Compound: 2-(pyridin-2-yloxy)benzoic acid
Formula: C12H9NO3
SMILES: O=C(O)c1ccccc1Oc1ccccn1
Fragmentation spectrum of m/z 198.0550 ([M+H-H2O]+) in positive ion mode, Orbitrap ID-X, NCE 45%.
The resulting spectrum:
(170.060, 999) [C11H8NO+] (198.055, 579) [C12H8NO2+] (96.044, 345) [C5H6NO+] (115.054, 276) (142.065, 233) [C10H8N+] (78.034, 96) [C5H4N+] (86.003, 52)
